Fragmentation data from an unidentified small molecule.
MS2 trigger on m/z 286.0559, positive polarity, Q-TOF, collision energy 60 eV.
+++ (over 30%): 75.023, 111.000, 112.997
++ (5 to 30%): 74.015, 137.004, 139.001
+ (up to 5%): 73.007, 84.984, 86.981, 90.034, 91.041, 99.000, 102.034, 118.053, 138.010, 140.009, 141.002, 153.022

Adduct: [M+H]+
Fragments: 118.053 C7H6N2+; 111.000 C6H4Cl+; 75.023 C6H3+
Formula: C12H10ClF2N3O
Smiles: FC1(F)CC(Nc2nnc(-c3cccc(Cl)c3)o2)C1
Name: 5-(3-chlorophenyl)-N-(3,3-difluorocyclobutyl)-1,3,4-oxadiazol-2-amine
